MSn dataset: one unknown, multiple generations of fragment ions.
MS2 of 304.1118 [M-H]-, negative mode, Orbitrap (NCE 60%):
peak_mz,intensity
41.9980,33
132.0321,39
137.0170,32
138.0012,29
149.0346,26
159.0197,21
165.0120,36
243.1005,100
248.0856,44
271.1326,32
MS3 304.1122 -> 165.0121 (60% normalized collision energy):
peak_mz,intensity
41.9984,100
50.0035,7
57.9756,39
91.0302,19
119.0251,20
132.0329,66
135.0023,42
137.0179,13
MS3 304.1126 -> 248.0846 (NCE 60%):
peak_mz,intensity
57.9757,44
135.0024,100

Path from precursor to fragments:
C15H18N3O2S- -(C8H13NO)-> C7H5N2OS-
Question: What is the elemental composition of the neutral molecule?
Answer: C15H19N3O2S
Question: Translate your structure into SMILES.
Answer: CCC1(CNC(=O)c2cnc3c(c2)NC(=O)CS3)CCC1
